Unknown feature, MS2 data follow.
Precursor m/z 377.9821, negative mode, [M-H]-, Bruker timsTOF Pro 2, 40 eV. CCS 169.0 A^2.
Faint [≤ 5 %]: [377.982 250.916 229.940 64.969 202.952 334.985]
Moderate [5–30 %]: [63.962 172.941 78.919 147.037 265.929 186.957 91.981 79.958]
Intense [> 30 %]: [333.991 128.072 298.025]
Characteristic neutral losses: CO2 (carbon dioxide) to 333.991
Which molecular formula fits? C13H15BrFNO4S
Structure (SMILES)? O=C(O)C1CCCN(S(=O)(=O)Cc2ccc(Br)c(F)c2)C1
